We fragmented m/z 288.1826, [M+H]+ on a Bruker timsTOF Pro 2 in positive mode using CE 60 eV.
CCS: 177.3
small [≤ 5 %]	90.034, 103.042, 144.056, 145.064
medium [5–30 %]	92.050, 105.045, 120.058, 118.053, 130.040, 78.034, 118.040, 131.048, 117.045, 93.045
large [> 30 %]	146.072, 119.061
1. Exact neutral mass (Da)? 287.1746
2. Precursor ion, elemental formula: C15H22N5O+
3. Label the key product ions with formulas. 146.072 C8H8N3+, 105.045 C6H5N2+, 92.050 C6H6N+
4. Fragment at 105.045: C6H5N2+
5. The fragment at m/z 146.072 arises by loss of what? C7H14N2O
6. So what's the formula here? C15H21N5O
7. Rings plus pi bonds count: 8
8. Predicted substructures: amide, secondary amine, pyridine, piperazine, pyrazole
9. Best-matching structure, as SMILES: c1(C)cc(C(=O)N2CCNC(C)(C)C2)c2cnn(C)c2n1
